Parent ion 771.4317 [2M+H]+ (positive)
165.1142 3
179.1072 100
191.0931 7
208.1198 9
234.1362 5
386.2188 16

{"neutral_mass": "385.2114", "formula": "C20H27N5O3", "smiles": "COc1ccc(C(C)NC(=O)N2CCN(c3ncccn3)CC2)c(C)c1OC", "instrument": "Bruker timsTOF Pro 2", "collision_energy": "stepped 20/40/60 eV", "ccs": "269.6"}
